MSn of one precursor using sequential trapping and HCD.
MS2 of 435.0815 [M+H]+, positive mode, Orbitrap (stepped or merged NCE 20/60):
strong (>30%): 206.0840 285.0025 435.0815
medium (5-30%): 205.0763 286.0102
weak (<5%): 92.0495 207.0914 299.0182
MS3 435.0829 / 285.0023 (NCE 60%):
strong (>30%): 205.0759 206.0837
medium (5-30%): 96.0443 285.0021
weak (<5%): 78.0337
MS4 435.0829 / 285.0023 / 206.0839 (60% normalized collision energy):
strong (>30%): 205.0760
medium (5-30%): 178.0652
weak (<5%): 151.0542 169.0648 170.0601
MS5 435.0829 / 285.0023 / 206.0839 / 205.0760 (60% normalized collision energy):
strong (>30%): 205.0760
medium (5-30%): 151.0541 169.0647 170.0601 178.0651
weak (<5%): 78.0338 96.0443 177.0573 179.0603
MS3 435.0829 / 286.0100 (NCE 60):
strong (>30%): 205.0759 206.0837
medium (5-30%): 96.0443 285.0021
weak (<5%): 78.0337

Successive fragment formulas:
C22H20BrN4O+, minus C8H10N2O gives C14H10BrN2+, minus Br gives C14H10N2+, minus H gives C14H9N2+
C22H20BrN4O+, minus C8H9N2O gives C14H11BrN2+
{"formula": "C22H19BrN4O", "smiles": "O=C(CCc1c(-c2ccc(Br)cc2)nc2ccccn12)NCc1cccnc1", "name": "3-[2-(4-BROMOPHENYL)IMIDAZO[1,2-A]PYRIDIN-3-YL]-N-[(PYRIDIN-3-YL)METHYL]PROPANAMIDE"}
